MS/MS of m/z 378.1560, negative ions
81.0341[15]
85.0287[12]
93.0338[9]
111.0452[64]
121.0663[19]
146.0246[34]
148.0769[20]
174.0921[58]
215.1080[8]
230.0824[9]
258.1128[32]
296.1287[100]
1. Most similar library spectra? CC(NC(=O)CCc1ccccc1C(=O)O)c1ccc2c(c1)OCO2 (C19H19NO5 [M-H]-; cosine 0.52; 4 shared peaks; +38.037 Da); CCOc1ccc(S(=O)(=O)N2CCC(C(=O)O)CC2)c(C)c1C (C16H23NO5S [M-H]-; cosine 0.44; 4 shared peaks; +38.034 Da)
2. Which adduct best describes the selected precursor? [M+HCOO]-
3. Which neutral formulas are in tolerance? C14H19F4N5 (+0.4 ppm), C18H23NO5 (+0.5 ppm), C11H21ClFN9 (-4.4 ppm); 39 CHNOPSFCl formulas within 10 ppm
4. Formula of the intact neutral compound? C18H23NO5
5. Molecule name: (3R,4S,5R)-N-(8-ethyl-3,4-dihydro-2H-1-benzopyran-4-yl)-3,4,5-trihydroxycyclohex-1-ene-1-carboxamide
6. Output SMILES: C1C(C(=O)NC2CCOc3c(CC)cccc32)=CC(O)C(O)C1O
7. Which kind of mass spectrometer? Bruker timsTOF Pro 2
8. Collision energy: 40 eV
9. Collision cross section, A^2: 190.7
